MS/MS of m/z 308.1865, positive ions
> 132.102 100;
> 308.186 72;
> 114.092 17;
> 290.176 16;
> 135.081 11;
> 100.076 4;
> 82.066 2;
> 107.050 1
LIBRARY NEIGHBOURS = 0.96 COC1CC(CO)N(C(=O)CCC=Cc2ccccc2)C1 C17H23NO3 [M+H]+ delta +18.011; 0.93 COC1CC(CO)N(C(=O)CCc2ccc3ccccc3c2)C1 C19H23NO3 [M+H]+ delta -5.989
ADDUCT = [M+H]+
FORMULA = C17H25NO4
SMILES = CCOc1ccc(CCC(=O)N2CC(OC)CC2CO)cc1
INSTRUMENT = Bruker timsTOF Pro 2
COLLISION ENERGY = 20 eV
CCS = 170.1
